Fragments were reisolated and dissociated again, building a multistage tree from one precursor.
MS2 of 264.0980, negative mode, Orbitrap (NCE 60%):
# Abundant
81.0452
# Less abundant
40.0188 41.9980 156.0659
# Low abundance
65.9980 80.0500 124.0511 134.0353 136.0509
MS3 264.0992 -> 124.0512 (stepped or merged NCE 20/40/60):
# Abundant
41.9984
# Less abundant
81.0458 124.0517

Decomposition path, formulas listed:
C12H14N3O4- -(C7H8O3)-> C5H6N3O-
What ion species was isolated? [M-H]-
Q: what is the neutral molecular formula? C12H15N3O4
Any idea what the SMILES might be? OC(=O)C12COCC1CN(C(=O)c1cn[nH]c1C)C2
